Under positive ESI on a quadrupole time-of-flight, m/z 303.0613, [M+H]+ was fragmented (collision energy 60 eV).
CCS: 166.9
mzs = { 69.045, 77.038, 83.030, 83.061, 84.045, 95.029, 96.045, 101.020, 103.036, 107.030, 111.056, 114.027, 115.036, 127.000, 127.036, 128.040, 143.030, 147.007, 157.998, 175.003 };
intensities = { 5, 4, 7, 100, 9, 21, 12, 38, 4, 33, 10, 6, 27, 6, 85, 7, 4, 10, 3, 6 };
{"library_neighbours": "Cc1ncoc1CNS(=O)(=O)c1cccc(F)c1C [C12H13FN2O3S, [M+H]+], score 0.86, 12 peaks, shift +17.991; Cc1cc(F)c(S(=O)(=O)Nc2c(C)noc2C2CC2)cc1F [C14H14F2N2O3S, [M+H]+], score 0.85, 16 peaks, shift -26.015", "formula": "C12H12F2N2O3S", "fragments": "175.003 C7H5F2OS+; 147.007 C6H5F2S+; 127.036 C7H5F2+; 115.036 C6H5F2+; 111.056 C5H7N2O+; 95.029 C6H4F+; 84.045 C4H6NO+; 83.061 C4H7N2+", "diagnostic_ions": "77.038 = phenyl", "rdbe": "7", "smiles": "Cc1cc(F)c(S(=O)(=O)NCc2ocnc2C)cc1F"}
